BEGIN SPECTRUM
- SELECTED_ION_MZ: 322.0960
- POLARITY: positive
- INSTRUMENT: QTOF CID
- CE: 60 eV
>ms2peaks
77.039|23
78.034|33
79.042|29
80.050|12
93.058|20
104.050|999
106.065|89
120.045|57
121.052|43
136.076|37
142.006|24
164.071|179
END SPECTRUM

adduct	[M+H]+
formula	C15H16ClN3O3
smiles	COC(=O)C(Cc1ccncc1)NC(=O)c1cc(Cl)cn1C
